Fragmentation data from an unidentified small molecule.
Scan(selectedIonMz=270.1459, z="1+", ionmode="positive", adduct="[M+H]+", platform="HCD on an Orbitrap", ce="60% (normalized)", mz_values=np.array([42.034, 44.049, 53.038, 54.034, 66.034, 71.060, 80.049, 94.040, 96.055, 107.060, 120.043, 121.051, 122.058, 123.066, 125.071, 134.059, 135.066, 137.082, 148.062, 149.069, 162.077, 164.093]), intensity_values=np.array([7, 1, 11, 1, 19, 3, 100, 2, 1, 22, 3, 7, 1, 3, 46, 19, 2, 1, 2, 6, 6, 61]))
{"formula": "C13H15N7", "smiles": "Cc1cnc(Cn2cnc3c(N(C)C)ncnc32)cn1"}
